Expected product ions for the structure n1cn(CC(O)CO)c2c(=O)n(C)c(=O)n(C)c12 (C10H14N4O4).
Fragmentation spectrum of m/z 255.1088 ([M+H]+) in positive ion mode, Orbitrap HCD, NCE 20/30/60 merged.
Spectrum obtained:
+ [below 5%]: 57.033 [C3H5O+], 237.099 [C10H13N4O3+]
++ [5-30%]: 42.034, 69.044, 96.055, 142.061
+++ [above 30% of base peak]: 124.050, 181.072 [C7H9N4O2+], 255.109 [C10H15N4O4+]
